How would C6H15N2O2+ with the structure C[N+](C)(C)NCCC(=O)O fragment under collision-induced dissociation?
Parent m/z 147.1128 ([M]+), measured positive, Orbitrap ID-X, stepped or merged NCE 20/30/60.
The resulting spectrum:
mass/charge:
58.0650 59.0728 147.1129
Rel. Int.:
999 501 369
ann:
[C3H8N+] [C3H9N+] [C6H15N2O2+]
